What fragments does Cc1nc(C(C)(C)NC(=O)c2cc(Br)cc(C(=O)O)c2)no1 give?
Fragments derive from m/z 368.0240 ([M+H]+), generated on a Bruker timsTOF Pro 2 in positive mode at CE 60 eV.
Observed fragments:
142.950 100
198.940 47 [C7H4BrO2+]
226.936 37 [C8H4BrO3+]
170.945 11 [C6H4BrO+]
92.027 9
116.934 6
182.945 2 [C7H4BrO+]
152.935 2 [C6H2Br+]
